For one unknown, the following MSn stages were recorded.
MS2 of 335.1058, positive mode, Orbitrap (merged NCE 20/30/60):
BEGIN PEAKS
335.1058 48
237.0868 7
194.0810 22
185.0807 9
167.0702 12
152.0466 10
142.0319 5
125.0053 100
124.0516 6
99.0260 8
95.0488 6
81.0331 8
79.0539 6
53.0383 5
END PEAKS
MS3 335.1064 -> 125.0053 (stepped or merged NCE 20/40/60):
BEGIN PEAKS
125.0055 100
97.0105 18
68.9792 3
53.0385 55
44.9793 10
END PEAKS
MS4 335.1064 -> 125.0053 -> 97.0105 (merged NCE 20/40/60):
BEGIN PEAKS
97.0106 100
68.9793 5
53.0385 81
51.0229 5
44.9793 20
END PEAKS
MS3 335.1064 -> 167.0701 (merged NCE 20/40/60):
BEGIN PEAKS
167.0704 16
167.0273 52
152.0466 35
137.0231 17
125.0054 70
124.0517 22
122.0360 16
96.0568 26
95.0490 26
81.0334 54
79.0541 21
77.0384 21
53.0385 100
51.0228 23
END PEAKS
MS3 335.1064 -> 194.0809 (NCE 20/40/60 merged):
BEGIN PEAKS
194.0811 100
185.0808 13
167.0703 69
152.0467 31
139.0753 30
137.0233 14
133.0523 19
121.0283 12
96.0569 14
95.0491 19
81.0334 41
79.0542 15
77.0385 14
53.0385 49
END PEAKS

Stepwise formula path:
C16H19N2O4S+ -(C10H14N2O3)-> C6H5OS+ -(CO)-> C5H5S+
C16H19N2O4S+ -(C7H8N2OS)-> C9H11O3+
C16H19N2O4S+ -(C6H7NOS)-> C10H12NO3+
Question: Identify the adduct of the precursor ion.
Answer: [M+H]+
Question: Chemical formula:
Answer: C16H18N2O4S
Question: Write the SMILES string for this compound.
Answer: COc1cc(C=NNC(=O)c2sccc2C)cc(OC)c1OC
